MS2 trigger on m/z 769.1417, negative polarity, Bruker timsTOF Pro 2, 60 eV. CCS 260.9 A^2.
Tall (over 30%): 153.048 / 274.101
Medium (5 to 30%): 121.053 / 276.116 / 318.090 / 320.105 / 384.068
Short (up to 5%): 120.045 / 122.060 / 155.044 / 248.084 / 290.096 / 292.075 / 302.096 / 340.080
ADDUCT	[2M-H]-
NEUTRAL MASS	385.0751
FORMULA	C17H20ClNO5S
PRECURSOR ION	C34H39Cl2N2O10S2-
RDBE	8
SMILES	CC(C)(C(=O)N1CC2(C1)C(C(=O)O)CCS2(=O)=O)c1cccc(Cl)c1
